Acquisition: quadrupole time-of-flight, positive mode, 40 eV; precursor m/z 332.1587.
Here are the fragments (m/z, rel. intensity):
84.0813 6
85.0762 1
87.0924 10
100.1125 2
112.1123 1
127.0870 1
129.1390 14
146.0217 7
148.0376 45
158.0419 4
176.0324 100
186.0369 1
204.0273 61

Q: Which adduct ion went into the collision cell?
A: [M+H]+
Q: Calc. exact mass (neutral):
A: 331.1508
Q: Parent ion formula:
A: C15H21F3N3O2+
Q: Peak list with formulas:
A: 204.0273 C8H5F3NO2+; 176.0324 C7H5F3NO+; 148.0376 C6H5F3N+; 146.0217 C6H3F3N+; 129.1390 C7H17N2+; 87.0924 C4H11N2+; 84.0813 C5H10N+
Q: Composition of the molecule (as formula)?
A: C15H20F3N3O2
Q: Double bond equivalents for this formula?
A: 6
Q: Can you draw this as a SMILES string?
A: CC1CN(C(=O)Cn2cccc(C(F)(F)F)c2=O)CC1N(C)C
